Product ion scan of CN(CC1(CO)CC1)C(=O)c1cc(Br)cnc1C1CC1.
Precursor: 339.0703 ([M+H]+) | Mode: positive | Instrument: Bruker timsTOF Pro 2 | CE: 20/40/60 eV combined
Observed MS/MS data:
# +++ (above 30% of base peak)
117.058 [C8H7N+] 223.971 [C9H7BrNO+] 255.013 [C10H12BrN2O+] 339.071 [C15H20BrN2O2+]
# ++ (5-30%)
145.053 [C9H7NO+] 195.976 [C8H7BrN+] 321.061 [C15H18BrN2O+]
# + (below 5%)
90.047 194.969 [C8H6BrN+] 197.993 [C8H9BrN+] 207.976 [C9H7BrN+] 225.986 [C9H9BrNO+]
Collision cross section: 169.4
